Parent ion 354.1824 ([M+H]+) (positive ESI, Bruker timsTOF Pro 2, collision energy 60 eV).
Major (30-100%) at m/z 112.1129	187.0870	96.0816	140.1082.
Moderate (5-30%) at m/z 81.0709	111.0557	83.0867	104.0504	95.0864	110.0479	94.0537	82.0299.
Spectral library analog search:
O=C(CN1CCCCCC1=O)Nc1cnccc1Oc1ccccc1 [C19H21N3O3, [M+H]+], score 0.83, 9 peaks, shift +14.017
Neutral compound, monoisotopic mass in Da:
353.1739
Formula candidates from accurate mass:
C10H21F6N7 (-3.2 ppm), C20H23N3O3 (+3.3 ppm), C18H25F2N3S (+4.0 ppm), C17H27N3O3S (-6.2 ppm); 44 CHNOPSFCl formulas within 10 ppm
Predicted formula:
C20H23N3O3
Label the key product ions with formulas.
187.0870 C11H11N2O+; 140.1082 C8H14NO+; 112.1129 C7H14N+; 111.0557 C5H7N2O+; 96.0816 C6H10N+; 95.0864 C7H11+; 83.0867 C6H11+; 81.0709 C6H9+
Connectivity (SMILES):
O=C(CN1CCCCCCC1=O)Nc1cnccc1Oc1ccccc1
